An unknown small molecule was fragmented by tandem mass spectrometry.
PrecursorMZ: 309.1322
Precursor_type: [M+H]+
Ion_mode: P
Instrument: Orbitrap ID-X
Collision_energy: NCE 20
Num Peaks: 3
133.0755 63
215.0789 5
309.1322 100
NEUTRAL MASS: 308.1249
PRECURSOR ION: C15H16F3N4+
FORMULA: C15H15F3N4
RDBE: 9
GROUPS: pyridine, trifluoromethyl
SMILES: n1cc(C(F)(F)F)ccc1N(C)C1CN(c2ccccn2)C1
